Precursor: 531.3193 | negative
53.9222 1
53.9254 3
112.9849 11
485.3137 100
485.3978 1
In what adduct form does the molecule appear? [M+HCOO]-. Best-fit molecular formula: C27H42N4O4. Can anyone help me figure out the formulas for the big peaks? 485.3137 C27H41N4O4-. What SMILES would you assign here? CCOC(=O)c1c(C)[nH]c(C(=O)N2CCC(CC(=O)N3CCN(C4CCCCC4)CC3)CC2)c1C. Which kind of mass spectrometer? Orbitrap ID-X. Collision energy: NCE 15%.
